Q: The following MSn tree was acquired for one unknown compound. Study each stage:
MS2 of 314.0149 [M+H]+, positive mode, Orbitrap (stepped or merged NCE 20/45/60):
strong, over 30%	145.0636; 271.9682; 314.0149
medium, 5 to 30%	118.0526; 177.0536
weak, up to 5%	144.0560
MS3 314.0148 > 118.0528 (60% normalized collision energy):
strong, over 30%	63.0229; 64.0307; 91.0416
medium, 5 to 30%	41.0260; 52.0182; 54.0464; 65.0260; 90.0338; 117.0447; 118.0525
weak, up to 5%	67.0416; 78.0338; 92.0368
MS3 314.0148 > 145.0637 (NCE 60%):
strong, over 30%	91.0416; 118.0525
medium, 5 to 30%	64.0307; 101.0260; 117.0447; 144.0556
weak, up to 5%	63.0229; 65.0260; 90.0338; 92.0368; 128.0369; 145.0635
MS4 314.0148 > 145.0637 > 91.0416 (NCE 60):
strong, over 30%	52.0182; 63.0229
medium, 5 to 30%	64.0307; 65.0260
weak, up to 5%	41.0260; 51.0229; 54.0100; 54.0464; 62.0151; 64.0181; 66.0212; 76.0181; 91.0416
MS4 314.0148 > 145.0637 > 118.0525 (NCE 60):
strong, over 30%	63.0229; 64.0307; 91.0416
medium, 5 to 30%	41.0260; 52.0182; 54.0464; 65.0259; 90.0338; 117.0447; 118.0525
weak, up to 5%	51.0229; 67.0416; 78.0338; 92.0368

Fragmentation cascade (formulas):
C11H13IN3+ -(C3H6I)-> C8H7N3+ -(C2H2N2)-> C6H5N+
C11H13IN3+ -(C3H6I)-> C8H7N3+ -(CHN)-> C7H6N2+
formula	C11H12IN3
smiles	CC(C)Nc1ncnc2ccc(I)cc12
